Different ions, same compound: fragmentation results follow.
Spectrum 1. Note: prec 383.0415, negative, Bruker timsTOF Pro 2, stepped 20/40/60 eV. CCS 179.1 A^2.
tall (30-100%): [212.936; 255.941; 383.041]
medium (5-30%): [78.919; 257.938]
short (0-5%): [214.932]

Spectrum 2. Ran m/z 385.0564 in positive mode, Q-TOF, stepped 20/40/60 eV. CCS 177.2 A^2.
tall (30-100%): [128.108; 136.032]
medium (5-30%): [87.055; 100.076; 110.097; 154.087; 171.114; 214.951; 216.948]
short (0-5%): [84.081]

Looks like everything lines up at 384.0488 from 383.0415 as [M-H]-, 384.0491 from 385.0564 as [M+H]+ neutral.
Give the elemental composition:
C16H18BrFN2O3
Annotated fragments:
from the [M+H]+ precursor, 171.114 C8H15N2O2+; 136.032 C8H5FO+; 128.108 C7H14NO+; 100.076 C5H10NO+; 87.055 C3H7N2O+
Enter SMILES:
O=C(NC1COc2cc(F)c(Br)cc21)N1CCOCC2(CC2)C1
